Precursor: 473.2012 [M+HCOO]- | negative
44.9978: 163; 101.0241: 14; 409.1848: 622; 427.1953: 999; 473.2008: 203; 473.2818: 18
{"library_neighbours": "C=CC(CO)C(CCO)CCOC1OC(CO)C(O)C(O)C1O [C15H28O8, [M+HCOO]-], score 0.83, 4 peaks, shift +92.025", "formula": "C21H32O9", "neutral_losses": "CH2O2 (formic acid from the adduct) to 427.1953", "smiles": "C=C1C(=O)OC2CC(C)=C(C(C)CCCOC3OC(CO)C(O)C(O)C3O)C(O)C12", "instrument": "Orbitrap ID-X", "collision_energy": "15% (normalized)"}
